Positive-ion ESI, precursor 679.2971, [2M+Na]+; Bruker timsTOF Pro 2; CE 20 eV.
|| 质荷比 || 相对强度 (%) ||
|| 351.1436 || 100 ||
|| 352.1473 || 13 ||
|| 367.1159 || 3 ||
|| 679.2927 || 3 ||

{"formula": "C17H20N4O3"}
